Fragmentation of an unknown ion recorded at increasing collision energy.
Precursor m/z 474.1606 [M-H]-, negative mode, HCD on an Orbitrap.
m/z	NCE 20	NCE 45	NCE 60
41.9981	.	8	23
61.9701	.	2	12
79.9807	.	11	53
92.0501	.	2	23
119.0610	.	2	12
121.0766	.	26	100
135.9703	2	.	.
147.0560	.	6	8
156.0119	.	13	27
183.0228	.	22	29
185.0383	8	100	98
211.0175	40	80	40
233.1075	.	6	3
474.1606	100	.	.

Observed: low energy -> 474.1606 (C25H24N5O3S-) base peak; high energy -> 121.0766 (C7H9N2-) base peak.
1. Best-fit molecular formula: C25H25N5O3S
2. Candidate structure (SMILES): NS(=O)(=O)c1cccc(CNC(=O)NCc2cn(Cc3ccccc3)nc2-c2ccccc2)c1
